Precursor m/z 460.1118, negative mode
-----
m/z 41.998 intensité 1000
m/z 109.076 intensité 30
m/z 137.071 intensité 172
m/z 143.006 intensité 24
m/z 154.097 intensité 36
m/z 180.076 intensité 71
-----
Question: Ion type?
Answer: [M-H]-
Question: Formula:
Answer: C19H25ClFN3O5S
Question: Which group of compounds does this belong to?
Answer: Benzene and substituted derivatives / Halobenzenes
Question: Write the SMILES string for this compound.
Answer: C(=O)(NC(c1nnc(S(=O)(=O)Cc2c(F)cccc2Cl)o1)C(C)CC)OC(C)(C)C
Question: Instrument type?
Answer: Orbitrap ID-X
Question: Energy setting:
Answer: NCE 60%
